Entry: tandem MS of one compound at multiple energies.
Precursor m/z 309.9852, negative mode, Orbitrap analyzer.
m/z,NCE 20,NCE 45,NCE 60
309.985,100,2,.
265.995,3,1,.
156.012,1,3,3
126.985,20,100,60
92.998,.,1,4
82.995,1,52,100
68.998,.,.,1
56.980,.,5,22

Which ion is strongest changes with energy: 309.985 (C12H8NO5S2-) at the low end, 82.995 (C4H3S-) at the high end.
Adduct	[M-H]-
Formula	C12H9NO5S2
Smiles	O=C(O)c1ccc(C(=O)NS(=O)(=O)c2ccccc2)s1
